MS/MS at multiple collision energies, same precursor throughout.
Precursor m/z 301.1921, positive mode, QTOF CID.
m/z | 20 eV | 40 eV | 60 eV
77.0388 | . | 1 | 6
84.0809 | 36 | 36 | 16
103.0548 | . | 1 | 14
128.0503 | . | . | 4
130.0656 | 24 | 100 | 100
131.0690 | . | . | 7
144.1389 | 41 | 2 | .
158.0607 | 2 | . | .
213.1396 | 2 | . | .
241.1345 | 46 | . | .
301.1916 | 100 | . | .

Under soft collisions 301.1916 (C18H25N2O2+) leads; under hard collisions 130.0656 (C9H8N+) leads.
Question: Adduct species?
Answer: [M+H]+
Question: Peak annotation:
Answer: 241.1345 C15H17N2O+; 144.1389 C8H18NO+; 130.0656 C9H8N+; 84.0809 C5H10N+
Question: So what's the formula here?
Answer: C18H24N2O2
Question: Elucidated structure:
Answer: CCCOC1CCCN(C(=O)Cc2c[nH]c3ccccc23)C1
